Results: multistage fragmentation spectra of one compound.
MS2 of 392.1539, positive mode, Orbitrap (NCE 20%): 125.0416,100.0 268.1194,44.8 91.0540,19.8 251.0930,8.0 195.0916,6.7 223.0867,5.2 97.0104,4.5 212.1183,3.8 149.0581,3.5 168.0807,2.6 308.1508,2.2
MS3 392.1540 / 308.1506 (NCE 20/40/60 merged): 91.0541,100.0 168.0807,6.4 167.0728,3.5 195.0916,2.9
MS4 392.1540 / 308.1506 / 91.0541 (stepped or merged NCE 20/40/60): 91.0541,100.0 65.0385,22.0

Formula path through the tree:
C21H22N5OS+, minus C4H4S gives C17H18N5O+, minus C10H11N5O gives C7H7+
adduct	[M+H]+
formula	C21H21N5OS
smiles	CCC(NC(=O)c1nnn(Cc2ccccc2)c1-n1cccc1)c1cccs1
